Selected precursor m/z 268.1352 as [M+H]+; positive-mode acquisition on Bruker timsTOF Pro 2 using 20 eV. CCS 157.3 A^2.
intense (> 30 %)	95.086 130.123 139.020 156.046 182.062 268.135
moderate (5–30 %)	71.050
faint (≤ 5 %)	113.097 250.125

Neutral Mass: 267.1271
Formula: C14H18FNO3
Smiles: CC(CC1CCCO1)NC(=O)c1c(O)cccc1F
